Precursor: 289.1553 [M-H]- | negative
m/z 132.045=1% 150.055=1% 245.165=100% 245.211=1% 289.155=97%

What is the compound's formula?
C16H22N2O3
What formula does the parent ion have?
C16H21N2O3-
Label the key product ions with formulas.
245.165 C15H21N2O-
Neutral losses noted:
CO2 (carbon dioxide) to 245.165
Top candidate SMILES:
O=C(CCC1CCCNC1)NCc1ccccc1C(=O)O
Which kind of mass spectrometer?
Orbitrap ID-X
Energy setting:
20% (normalized)
